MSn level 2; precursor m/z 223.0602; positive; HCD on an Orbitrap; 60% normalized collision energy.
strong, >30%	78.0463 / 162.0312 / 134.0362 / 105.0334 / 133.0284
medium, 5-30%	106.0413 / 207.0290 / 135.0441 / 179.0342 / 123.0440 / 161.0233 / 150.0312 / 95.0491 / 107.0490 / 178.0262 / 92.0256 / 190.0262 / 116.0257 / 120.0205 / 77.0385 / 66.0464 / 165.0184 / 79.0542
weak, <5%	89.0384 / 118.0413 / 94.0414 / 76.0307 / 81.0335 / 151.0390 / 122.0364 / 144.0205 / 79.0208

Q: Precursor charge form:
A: [M+H]+
Q: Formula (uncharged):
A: C11H10O5
Q: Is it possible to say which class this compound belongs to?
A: Phenylpropanoids and polyketides > Coumarins and derivatives > Hydroxycoumarins
Q: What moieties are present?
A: phenol; methoxy; benzene ring
Q: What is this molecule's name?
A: Isofraxidin
Q: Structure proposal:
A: COc1cc2ccc(=O)oc2c(OC)c1O
